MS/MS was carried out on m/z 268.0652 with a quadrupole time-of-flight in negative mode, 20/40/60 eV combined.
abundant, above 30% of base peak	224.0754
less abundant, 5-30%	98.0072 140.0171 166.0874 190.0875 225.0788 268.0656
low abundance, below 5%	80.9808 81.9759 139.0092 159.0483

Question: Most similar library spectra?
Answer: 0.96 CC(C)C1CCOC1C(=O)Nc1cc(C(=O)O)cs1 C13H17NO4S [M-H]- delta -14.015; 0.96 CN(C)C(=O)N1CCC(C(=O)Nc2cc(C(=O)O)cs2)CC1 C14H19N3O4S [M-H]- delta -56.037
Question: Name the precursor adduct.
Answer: [M-H]-
Question: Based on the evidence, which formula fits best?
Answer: C12H15NO4S
Question: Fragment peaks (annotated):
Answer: 224.0754 C11H14NO2S-, 140.0171 C6H6NOS-, 98.0072 C4H4NS-
Question: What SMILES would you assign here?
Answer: O=C(CC1CCOCC1)Nc1cc(C(=O)O)cs1
Question: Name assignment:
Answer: 5-[2-(oxan-4-yl)acetamido]thiophene-3-carboxylic acid
